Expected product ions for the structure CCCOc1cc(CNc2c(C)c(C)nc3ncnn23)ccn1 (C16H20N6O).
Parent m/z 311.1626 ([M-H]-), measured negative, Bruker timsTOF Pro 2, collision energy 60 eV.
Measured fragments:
major [> 30 %]: m/z 93.021	107.037	119.036
moderate [5–30 %]: m/z 66.010	79.031	82.029	83.037	105.046 [C6H5N2-]	118.041 [C6H4N3-]	120.056	132.057 [C7H6N3-]	133.052 [C6H5N4-]	146.047 [C6H4N5-]	147.068 [C7H7N4-]	253.083 [C12H9N6O-]
minor [≤ 5 %]: m/z 92.025
